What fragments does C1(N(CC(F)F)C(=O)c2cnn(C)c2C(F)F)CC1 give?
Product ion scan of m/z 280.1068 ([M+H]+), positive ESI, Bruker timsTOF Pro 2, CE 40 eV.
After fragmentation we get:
peak_mz:80.0488 int:3 assignment:C5H6N+,
peak_mz:92.0496 int:3,
peak_mz:121.0768 int:4,
peak_mz:134.0350 int:3,
peak_mz:139.0307 int:13 assignment:C6H4FN2O+,
peak_mz:141.0461 int:10 assignment:C6H6FN2O+,
peak_mz:149.0718 int:4 assignment:C8H9N2O+,
peak_mz:159.0367 int:100 assignment:C6H5F2N2O+,
peak_mz:200.0633 int:2 assignment:C8H8F2N3O+
